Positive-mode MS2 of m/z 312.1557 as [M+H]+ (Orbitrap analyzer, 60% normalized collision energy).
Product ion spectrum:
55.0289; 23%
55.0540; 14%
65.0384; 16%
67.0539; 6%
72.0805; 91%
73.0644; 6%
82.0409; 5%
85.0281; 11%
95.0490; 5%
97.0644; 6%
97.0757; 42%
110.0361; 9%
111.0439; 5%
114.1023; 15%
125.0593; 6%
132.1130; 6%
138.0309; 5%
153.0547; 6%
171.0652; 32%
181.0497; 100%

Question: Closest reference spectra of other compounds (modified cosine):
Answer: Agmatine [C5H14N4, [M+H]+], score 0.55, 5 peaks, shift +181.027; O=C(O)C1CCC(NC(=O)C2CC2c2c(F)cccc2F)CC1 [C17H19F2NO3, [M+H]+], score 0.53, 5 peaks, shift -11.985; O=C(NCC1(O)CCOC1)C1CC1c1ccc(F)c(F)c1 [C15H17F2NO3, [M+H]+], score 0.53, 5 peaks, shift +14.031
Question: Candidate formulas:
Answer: C14H21N3O5 (+1.0 ppm), C12H23F2N3O2S (+1.7 ppm), C17H26ClNS (+3.1 ppm), C17H20F3NO (-4.1 ppm); 15 CHNOPSFCl formulas within 5 ppm
Question: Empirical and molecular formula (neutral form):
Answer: C14H21N3O5
Question: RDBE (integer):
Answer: 6
Question: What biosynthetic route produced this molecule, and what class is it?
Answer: Shikimates and Phenylpropanoids / Phenolic acids (C6-C1)
Question: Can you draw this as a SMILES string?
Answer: COc1cc(C(=O)OCCCCN=C(N)N)cc(OC)c1O
Question: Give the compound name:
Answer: Leonurine
